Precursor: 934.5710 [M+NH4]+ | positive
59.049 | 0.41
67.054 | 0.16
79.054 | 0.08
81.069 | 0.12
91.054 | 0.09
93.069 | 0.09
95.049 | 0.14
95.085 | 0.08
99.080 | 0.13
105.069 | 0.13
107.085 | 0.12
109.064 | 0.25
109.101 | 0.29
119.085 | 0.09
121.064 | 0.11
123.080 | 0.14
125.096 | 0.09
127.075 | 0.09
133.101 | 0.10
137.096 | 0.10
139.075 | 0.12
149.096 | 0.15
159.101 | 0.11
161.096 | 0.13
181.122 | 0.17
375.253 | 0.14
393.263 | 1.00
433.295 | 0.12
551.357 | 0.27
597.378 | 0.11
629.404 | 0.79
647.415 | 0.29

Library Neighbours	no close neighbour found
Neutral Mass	916.5396
Formula	C47H80O17
Precursor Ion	C47H84NO17+
Class	Organic oxygen compounds / Organooxygen compounds
Groups	carboxylic acid, alcohol, methoxy
Smiles	COC1CC(OC2CC(C3OC(C)(O)C(C)CC3C)OC2C2(C)CCC(C3(C)CCC4(CC(O)C(C)C(C(C)C5OC(O)(CC(=O)O)C(C)C(OC)C5OC)O4)O3)O2)OC(C)C1OC
Name	Maduramicin
Main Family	Thermomonosporaceae
Instrument	Orbitrap ID-X, MSn scans merged into one pseudo-MS2
Collision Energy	merged NCE 15/20/40/60
